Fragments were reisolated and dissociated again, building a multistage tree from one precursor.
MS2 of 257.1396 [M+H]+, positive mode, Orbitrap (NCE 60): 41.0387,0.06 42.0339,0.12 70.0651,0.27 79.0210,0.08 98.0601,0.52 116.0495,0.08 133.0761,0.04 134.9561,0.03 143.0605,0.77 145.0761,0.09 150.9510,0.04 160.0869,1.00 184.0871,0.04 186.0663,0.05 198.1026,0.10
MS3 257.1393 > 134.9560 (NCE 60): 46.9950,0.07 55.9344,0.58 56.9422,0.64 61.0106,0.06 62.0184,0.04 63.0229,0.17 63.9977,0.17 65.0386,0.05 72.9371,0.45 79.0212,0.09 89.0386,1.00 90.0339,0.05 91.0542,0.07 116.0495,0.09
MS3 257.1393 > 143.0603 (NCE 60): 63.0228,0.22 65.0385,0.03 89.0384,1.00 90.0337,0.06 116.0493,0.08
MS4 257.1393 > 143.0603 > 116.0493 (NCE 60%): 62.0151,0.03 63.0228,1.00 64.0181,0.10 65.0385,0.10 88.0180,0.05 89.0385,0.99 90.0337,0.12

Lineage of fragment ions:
C14H17N4O+ -(C5H10N2O)-> C9H7N2+ -(CHN)-> C8H6N+
{"formula": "C14H16N4O", "smiles": "Cc1ccc2ncnc(NC3CC(=O)N(C)C3)c2c1"}
